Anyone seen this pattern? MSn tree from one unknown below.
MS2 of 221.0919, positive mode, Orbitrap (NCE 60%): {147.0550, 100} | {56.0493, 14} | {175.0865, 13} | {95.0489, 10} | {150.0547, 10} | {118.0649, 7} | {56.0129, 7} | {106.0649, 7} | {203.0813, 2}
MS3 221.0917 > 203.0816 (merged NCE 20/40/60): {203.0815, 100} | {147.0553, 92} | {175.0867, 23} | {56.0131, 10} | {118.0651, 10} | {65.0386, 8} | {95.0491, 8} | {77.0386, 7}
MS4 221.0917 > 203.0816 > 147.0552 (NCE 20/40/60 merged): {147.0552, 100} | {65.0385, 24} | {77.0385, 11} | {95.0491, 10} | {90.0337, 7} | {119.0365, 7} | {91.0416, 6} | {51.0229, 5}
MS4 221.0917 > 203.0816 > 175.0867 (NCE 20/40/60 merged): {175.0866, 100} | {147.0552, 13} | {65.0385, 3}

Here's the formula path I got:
C11H13N2O3+ -(H2O)-> C11H11N2O2+ -(C3H4O)-> C8H7N2O+
C11H13N2O3+ -(H2O)-> C11H11N2O2+ -(CO)-> C10H11N2O+
Q: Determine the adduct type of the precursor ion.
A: [M+H]+
Q: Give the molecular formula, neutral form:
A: C11H12N2O3
Q: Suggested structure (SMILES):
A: C(=O)(O)c1cccc(N2CCCNC2=O)c1
